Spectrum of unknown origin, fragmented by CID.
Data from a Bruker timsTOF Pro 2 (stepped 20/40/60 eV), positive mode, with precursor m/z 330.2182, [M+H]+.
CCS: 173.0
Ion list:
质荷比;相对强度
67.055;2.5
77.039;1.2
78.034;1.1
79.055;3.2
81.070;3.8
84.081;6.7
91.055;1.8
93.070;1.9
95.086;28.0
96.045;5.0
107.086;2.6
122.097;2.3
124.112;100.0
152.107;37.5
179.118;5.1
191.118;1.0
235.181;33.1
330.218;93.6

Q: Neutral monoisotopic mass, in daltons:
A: 329.2103
Q: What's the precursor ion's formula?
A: C19H28N3O2+
Q: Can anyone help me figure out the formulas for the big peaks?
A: 235.181 C14H23N2O+, 152.107 C9H14NO+, 124.112 C8H14N+, 95.086 C7H11+, 84.081 C5H10N+
Q: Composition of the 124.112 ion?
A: C8H14N+
Q: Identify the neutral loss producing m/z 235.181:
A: C5H5NO
Q: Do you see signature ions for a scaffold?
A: 84.081 = tetrahydropyridinium (piperidine type)
Q: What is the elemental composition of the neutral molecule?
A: C19H27N3O2
Q: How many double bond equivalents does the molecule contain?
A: 8
Q: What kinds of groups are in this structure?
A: amide; secondary amine; pyridine; piperidine; pyrrolidine
Q: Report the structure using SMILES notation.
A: O=C(N1CCC(Oc2ccccn2)CC1)C12CCCCC1CNC2
Q: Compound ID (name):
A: (3aS,7aR)-3a-[4-(pyridin-2-yloxy)piperidine-1-carbonyl]-octahydro-1H-isoindole
